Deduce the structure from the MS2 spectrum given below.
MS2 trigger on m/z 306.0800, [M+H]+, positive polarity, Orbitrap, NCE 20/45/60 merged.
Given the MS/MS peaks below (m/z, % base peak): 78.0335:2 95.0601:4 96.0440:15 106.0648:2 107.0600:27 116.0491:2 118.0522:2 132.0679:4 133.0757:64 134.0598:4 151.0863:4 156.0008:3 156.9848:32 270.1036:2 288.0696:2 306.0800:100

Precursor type [M+H]+; M(neutral) = 306.0800 - 1.0073 = 305.0727 Da.
24 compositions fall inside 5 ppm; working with C15H13ClFN3O (-1.3 ppm; RDBE 10).
Given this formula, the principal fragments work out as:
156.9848 C7H3ClFO+, loss of C8H11N3
156.0008 C7H4ClFN+, loss of C8H10N2O
133.0757 C8H9N2+, loss of C7H5ClFNO
132.0679 C8H8N2+, loss of C7H6ClFNO
107.0600 C6H7N2+, loss of C9H7ClFNO
95.0601 C5H7N2+, loss of C10H7ClFNO
Putative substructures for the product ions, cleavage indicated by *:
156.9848 *C(=O)c1ccc(F)cc1Cl
133.0757 *C1CN(c2ccccn2)C1
132.0679 *C1CN(c2ccccn2)C1
95.0601 *N(*)c1ccccn1
All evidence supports C15H13ClFN3O with the connectivity O=C(NC1CN(c2ccccn2)C1)c1ccc(F)cc1Cl.
Isomeric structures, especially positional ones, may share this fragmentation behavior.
